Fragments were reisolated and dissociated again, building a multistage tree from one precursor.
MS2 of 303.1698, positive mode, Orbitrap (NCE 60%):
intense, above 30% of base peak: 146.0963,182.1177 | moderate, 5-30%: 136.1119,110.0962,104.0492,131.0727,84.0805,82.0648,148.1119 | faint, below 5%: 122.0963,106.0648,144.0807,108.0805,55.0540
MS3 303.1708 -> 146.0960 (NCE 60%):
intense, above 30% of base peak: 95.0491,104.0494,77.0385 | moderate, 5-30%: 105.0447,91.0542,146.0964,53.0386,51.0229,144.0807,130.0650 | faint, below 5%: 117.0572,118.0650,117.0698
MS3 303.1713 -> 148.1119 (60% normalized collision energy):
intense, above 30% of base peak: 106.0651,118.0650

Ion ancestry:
C17H23N2O3+ -(C7H11NO3)-> C10H12N+
C17H23N2O3+ -(C7H9NO3)-> C10H14N+
Q: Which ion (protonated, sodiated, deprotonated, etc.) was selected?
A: [M+H]+
Q: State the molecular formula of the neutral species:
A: C17H22N2O3
Q: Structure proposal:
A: O=C(O)C1CCCN(C2CCCN(c3ccccc3)C2=O)C1
